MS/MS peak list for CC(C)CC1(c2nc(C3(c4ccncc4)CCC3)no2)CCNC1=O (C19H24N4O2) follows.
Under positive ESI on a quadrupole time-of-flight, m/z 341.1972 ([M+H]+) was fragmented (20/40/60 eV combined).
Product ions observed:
mass, int [%], Ion
341.1985, 100, C19H25N4O2+
313.1667, 33, C17H21N4O2+
146.0719, 17, C8H8N3+
131.0614, 16, C8H7N2+
140.1075, 12, C8H14NO+
130.0654, 12, C9H8N+
98.0607, 11, C5H8NO+
147.0582, 8, 
117.0579, 7, C8H7N+
132.0815, 6, C9H10N+
84.0816, 5, C5H10N+
104.0504, 4, C7H6N+
97.1020, 3, C7H13+
98.0976, 2, C6H12N+
199.0748, 2, 
